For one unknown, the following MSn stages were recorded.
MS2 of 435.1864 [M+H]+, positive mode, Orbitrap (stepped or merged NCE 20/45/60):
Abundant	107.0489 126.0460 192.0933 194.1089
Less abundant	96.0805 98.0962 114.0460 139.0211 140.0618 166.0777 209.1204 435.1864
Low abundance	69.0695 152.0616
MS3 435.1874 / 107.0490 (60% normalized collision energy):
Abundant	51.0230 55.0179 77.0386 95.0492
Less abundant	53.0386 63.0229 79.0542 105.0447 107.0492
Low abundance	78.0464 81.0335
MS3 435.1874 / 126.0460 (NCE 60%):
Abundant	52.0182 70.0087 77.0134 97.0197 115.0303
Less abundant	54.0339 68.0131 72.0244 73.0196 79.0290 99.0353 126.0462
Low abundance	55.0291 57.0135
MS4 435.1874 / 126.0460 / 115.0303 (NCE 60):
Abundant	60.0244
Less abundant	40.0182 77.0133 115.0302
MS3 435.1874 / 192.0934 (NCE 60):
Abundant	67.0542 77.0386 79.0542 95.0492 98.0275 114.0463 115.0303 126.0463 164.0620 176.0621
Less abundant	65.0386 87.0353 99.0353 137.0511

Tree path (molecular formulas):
C21H28FN4O3S+, minus C14H21FN4O2S gives C7H7O+
C21H28FN4O3S+, minus C16H23NO3S gives C5H5FN3+
C21H28FN4O3S+, minus C11H17NO3S gives C10H11FN3+
FORMULA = C21H27FN4O3S
SMILES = CC(C)S(=O)(=O)c1ccc(CC(=O)NCC2CCN(c3ncc(F)cn3)CC2)cc1
